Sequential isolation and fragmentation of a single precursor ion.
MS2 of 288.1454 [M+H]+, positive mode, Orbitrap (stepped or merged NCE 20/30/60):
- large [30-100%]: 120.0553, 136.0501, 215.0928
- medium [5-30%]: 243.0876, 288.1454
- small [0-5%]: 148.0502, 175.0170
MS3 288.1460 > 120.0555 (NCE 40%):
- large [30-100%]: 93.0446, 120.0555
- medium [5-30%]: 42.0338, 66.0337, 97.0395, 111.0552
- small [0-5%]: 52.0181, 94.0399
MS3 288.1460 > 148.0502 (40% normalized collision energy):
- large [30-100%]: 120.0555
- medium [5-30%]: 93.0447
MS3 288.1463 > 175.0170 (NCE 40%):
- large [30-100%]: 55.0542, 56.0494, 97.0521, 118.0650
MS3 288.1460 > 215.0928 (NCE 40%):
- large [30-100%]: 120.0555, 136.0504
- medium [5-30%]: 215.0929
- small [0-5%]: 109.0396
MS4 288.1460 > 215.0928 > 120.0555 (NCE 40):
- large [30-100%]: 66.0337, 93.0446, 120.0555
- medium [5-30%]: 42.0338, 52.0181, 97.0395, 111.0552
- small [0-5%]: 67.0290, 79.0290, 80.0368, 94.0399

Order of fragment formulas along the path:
C14H18N5O2+ -(C8H12N2O2)-> C6H6N3+
C14H18N5O2+ -(C7H12N2O)-> C7H6N3O+
C14H18N5O2+ -(C3H7NO)-> C11H11N4O+ -(C5H5NO)-> C6H6N3+
Give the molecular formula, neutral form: C14H17N5O2
Propose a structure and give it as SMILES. CN(C)C(=O)C1CCCN1C(=O)c1nccn2ccnc12
